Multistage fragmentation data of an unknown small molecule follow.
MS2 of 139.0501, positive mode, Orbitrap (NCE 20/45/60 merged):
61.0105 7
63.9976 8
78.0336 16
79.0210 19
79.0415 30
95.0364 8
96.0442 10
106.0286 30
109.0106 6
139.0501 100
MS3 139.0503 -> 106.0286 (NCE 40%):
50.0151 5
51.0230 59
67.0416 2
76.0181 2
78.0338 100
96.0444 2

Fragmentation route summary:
C6H7N2O2+ -(H3NO)-> C6H4NO+
Adduct	[M+H]+
Formula	C6H6N2O2
Smiles	NC(=O)c1ccc[n+]([O-])c1
Name	Nicotinamide N-oxide
